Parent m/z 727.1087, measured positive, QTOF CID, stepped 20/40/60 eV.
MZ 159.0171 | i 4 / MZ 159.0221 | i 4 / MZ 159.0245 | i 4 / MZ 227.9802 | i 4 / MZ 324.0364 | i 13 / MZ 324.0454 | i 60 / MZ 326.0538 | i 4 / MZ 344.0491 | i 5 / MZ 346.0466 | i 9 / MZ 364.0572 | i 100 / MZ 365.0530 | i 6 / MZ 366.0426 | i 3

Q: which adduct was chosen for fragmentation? [2M+H]+
Composition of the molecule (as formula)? C13H12F3N3O4S
In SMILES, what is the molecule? CCn1cc(S(=O)(=O)Nc2ccc(C(=O)O)c(C(F)(F)F)c2)cn1
